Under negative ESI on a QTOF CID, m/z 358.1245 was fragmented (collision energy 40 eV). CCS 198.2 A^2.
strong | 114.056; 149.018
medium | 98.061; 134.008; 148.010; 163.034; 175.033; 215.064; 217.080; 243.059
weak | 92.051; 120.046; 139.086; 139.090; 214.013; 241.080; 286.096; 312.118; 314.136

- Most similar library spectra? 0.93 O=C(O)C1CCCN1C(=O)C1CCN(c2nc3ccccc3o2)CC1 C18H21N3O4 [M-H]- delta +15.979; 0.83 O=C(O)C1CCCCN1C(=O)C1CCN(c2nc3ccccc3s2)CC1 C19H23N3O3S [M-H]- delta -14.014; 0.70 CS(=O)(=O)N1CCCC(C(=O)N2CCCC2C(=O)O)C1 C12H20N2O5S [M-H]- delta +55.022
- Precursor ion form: [M-H]-
- Formulas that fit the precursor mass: C13H16F3N7O2 (+0.1 ppm), C12H23F2N3O5S (-2.4 ppm), C9H26N7O2PS2 (-2.6 ppm), C18H21N3O3S (+3.9 ppm), C13H25ClF2N3O2P (-6.5 ppm); 75 CHNOPSFCl formulas within 10 ppm
- Give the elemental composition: C18H21N3O3S
- Which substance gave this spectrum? 1-[1-(1,3-benzothiazol-2-yl)piperidine-4-carbonyl]pyrrolidine-2-carboxylic acid
- SMILES: O=C(O)C1CCCN1C(=O)C1CCN(c2nc3ccccc3s2)CC1
